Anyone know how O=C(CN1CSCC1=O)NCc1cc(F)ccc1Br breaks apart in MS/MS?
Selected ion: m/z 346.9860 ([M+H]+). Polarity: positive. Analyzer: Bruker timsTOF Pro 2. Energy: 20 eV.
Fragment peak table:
- > 30 %: 116.017 [C4H6NOS+], 144.012 [C5H6NO2S+]
- 5–30 %: 88.022 [C3H6NS+]
- ≤ 5 %: 145.011, 145.020
CCS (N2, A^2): 167.9
